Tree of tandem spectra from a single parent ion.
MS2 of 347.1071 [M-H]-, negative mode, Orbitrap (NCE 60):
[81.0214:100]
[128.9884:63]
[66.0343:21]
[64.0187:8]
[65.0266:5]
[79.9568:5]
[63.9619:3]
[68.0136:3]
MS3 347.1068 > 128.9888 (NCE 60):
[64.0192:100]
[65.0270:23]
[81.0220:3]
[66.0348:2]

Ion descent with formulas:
C17H19N2O4S- -(C13H16NO2)-> C4H3NO2S-
Question: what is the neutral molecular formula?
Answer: C17H20N2O4S
Question: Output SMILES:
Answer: CC(C1CC1)N(Cc1ccccc1)S(=O)(=O)c1c[nH]c(C(=O)O)c1
Question: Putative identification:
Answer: 4-[benzyl(1-cyclopropylethyl)sulfamoyl]-1H-pyrrole-2-carboxylic acid
